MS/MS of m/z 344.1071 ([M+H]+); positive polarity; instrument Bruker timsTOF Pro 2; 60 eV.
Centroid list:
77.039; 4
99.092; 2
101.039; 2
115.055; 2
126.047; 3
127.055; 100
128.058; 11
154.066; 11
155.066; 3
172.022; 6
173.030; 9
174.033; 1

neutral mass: 343.0991
fragments: 173.030 C10H7NS+, 172.022 C10H6NS+, 154.066 C11H8N+, 127.055 C10H7+, 77.039 C6H5+
formula: C17H17N3O3S
rdbe: 11
groups: aniline nitrogen; sulfonamide; benzene ring
smiles: CCCCc1noc(CN2c3cccc4cccc(c34)S2(=O)=O)n1
